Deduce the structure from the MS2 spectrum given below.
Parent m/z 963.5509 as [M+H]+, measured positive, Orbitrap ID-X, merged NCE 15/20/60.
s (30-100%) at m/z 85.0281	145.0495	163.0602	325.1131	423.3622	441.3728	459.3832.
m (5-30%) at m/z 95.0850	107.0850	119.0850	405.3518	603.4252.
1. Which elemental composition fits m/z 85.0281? C4H5O2+
2. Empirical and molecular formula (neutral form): C48H82O19
3. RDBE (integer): 8
4. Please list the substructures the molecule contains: alcohol; glycoside; steroid-type tetracycle
5. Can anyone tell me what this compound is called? Mogroside III
6. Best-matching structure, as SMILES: CC(CCC(OC1OC(COC2OC(CO)C(O)C(O)C2O)C(O)C(O)C1O)C(C)(C)O)C1CCC2(C)C3CC=C4C(CCC(OC5OC(CO)C(O)C(O)C5O)C4(C)C)C3(C)C(O)CC12C
